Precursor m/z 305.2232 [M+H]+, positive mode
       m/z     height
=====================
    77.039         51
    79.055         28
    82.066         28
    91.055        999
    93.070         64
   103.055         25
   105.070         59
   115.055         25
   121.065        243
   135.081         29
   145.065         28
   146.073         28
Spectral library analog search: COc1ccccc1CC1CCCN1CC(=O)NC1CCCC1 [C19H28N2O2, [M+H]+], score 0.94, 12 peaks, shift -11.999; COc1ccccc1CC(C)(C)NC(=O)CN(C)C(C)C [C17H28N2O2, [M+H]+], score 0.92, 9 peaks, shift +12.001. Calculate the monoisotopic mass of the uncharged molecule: 304.2151. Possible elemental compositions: C18H28N2O2 (+2.8 ppm), C17H33ClO2 (-3.2 ppm), C13H29ClN6 (+5.6 ppm), C11H25FN8O (+7.8 ppm); 9 CHNOPSFCl formulas within 10 ppm. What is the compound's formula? C18H28N2O2. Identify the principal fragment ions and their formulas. 121.065 C8H9O+, 93.070 C7H9+, 91.055 C7H7+. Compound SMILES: CCC(C)NC(=O)CN1CCCC1Cc1ccccc1OC. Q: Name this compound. N-(butan-2-yl)-2-{2-[(2-methoxyphenyl)methyl]pyrrolidin-1-yl}acetamide. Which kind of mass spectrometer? Bruker timsTOF Pro 2. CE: 60 eV. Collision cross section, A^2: 173.0.
